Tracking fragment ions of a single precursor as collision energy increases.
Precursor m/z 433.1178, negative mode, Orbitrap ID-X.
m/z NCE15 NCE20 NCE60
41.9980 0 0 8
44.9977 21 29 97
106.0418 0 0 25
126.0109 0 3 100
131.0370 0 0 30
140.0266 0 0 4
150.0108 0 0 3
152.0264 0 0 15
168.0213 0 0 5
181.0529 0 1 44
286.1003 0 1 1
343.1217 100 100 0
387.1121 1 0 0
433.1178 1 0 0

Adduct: [M+HCOO]-
Formula: C20H21ClN2O4
Smiles: CCOc1ccc(CC(=O)NCC2CN(c3ccc(Cl)cc3)C(=O)O2)cc1
